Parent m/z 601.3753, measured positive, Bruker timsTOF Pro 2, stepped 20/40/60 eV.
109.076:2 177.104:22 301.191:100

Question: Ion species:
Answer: [2M+H]+
Question: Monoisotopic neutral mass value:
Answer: 300.1838
Question: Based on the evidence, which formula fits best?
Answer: C18H24N2O2
Question: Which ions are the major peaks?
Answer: 301.191 C18H25N2O2+; 177.104 C10H13N2O+
Question: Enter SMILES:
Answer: O=C(CC1CCCCC1)Nc1cccc(NC(=O)C2CC2)c1
